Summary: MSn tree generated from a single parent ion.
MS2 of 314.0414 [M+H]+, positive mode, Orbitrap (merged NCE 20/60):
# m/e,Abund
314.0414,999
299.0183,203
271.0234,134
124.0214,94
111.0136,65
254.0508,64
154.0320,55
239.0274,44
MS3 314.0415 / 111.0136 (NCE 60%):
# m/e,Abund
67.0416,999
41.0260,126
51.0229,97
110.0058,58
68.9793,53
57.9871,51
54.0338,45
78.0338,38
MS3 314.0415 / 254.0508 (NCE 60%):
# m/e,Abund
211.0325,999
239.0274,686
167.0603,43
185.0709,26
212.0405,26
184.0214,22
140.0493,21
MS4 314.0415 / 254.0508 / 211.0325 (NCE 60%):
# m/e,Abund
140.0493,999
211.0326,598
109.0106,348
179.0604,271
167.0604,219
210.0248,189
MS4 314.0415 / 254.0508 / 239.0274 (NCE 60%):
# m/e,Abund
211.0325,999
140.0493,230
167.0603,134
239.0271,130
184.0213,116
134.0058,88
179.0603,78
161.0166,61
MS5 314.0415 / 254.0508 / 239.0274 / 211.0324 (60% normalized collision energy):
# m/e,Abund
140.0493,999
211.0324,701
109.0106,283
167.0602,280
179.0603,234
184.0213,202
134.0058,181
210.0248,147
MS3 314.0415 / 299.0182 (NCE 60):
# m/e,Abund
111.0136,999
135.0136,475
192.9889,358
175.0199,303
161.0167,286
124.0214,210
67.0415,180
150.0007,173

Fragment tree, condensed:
C15H12N3OS2+, minus CH3 gives C14H9N3OS2+
Question: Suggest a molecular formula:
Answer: C15H11N3OS2
Question: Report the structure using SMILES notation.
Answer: COc1ccc2nc(Nc3nc4ccccc4s3)sc2c1
